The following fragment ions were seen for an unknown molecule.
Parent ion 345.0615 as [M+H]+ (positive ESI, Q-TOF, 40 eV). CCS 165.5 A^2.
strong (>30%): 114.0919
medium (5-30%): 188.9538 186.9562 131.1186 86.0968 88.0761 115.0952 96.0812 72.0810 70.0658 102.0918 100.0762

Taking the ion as [M+H]+, the neutral mass is 345.0615 - 1.0073 = 344.0542 Da.
Allowing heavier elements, C14H18BrFN2O2 fits at +1.9 ppm (RDBE 6).
Which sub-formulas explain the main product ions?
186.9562 C7H5BrF+, loss of C7H14N2O2
131.1186 C6H15N2O+, loss of C8H4BrFO
114.0919 C6H12NO+, loss of C8H7BrFNO
96.0812 C6H10N+, loss of C8H9BrFNO2
88.0761 C4H10NO+, loss of C10H9BrFNO
86.0968 C5H12N+, loss of C9H7BrFNO2
72.0810 C4H10N+, loss of C10H9BrFNO2
Answer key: 2-(3-bromo-4-fluorophenyl)-N-[(4-methylmorpholin-2-yl)methyl]acetamide (C14H18BrFN2O2); SMILES CN1CCOC(CNC(=O)Cc2ccc(F)c(Br)c2)C1
